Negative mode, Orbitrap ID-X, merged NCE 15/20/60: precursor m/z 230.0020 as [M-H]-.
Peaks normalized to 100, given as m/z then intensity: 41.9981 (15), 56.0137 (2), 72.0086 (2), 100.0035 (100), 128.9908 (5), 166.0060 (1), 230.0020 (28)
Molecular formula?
C9H7ClFNO3
What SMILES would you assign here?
O=C(O)CNC(=O)c1c(F)cccc1Cl
